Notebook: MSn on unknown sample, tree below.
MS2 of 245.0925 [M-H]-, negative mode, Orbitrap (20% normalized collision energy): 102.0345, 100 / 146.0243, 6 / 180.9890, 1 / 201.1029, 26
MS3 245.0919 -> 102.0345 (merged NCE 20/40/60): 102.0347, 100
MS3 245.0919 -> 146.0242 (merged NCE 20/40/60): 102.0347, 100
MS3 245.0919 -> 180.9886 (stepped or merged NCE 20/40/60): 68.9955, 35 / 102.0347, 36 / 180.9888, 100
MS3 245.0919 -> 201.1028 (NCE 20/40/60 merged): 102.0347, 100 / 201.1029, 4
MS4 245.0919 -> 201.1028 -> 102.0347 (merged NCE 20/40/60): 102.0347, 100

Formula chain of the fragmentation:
C13H13N2O3- -(CO2)-> C12H13N2O-
{"formula": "C13H14N2O3", "smiles": "CC(C)Cn1nc(C(=O)O)c2ccccc2c1=O"}
